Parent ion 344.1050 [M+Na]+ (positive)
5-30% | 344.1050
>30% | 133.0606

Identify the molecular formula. C15H19N3O3S. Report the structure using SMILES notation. CN(c1ccn(C)n1)S(=O)(=O)c1ccc2c(c1)CC(C)(C)O2. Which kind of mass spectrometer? Orbitrap ID-X. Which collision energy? 30% (normalized).
